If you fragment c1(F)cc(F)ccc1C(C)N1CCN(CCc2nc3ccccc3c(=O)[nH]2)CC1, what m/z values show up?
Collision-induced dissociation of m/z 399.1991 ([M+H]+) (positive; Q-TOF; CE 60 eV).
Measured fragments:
msms = {99.093: 8, 101.039: 18, 121.046: 32, 129.046: 2, 139.036: 2, 141.052: 100, 173.072: 2, 182.079: 5, 239.136: 3}
CCS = 194.2
